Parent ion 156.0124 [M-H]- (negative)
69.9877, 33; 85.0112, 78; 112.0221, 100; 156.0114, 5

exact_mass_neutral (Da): 157.0197
Determine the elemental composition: C6H7NO2S
Give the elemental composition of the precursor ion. C6H6NO2S-
Contained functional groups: carboxylic acid; thiazole
In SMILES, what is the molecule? CCc1ncsc1C(=O)O
Which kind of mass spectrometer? Orbitrap ID-X
Which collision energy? NCE 15/20/60 merged
